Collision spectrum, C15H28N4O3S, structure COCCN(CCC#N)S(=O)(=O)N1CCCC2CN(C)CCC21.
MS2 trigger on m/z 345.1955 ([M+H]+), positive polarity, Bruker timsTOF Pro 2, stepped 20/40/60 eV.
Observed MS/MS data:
# major (above 30% of base peak)
345.196 [C15H29N4O3S+] 217.101 [C9H17N2O2S+]
# moderate (5-30%)
110.097 [C7H12N+] 153.139 [C9H17N2+] 96.081 [C6H10N+] 84.081 [C5H10N+] 82.065 [C5H8N+]
# minor (below 5%)
70.065 [C4H8N+] 136.112 [C9H14N+] 219.099 124.112 [C8H14N+] 122.097 [C8H12N+] 99.092 [C5H11N2+] 94.065 [C6H8N+] 86.060 [C4H8NO+] 191.049
Ion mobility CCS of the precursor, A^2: 170.2
